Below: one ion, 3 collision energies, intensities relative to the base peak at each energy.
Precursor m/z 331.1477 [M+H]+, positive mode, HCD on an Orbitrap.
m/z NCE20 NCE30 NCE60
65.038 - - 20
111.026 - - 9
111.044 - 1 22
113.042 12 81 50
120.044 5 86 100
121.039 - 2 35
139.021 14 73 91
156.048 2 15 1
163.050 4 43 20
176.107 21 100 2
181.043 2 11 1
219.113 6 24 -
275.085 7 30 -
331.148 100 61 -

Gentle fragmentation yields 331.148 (C18H23N2O2S+) as the main ion, while stronger fragmentation makes 120.044 (C7H6NO+) the main ion.
1. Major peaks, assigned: 275.085 C14H15N2O2S+; 219.113 C12H15N2O2+; 181.043 C8H9N2OS+; 176.107 C11H14NO+; 163.050 C8H7N2O2+; 156.048 C7H10NOS+; 139.021 C7H7OS+; 120.044 C7H6NO+
2. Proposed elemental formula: C18H22N2O2S
3. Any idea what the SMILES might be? Cc1scc(C(=O)NN=Cc2ccc(OCC(C)C)cc2)c1C
